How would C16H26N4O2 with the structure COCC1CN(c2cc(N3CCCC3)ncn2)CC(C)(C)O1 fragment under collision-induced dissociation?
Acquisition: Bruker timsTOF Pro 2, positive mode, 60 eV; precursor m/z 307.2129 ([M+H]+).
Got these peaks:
121.0766   72
135.0680   315 <C6H7N4+>
175.0991   131 <C9H11N4+>
177.1141   1000 <C9H13N4+>
203.1302   92 <C11H15N4+>
265.1666   64 <C13H21N4O2+>
307.2137   55 <C16H27N4O2+>
